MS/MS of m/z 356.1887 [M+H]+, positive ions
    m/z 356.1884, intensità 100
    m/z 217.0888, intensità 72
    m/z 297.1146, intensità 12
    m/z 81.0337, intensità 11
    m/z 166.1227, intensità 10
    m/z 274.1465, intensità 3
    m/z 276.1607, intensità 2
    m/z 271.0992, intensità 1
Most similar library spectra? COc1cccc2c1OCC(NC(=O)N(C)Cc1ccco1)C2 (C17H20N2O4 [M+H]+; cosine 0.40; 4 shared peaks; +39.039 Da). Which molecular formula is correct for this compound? C19H22FN5O. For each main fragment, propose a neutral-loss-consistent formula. 297.1146 C16H14FN4O+; 217.0888 C11H10FN4+; 166.1227 C10H16NO+; 81.0337 C5H5O+. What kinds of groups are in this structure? tertiary amine, pyridine, furan, pyrimidine, aryl fluoride. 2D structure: CC(C)N(CCNc1ccnc(-c2ccc(F)cn2)n1)Cc1ccco1. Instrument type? Bruker timsTOF Pro 2. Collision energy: 20 eV. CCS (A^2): 174.7.
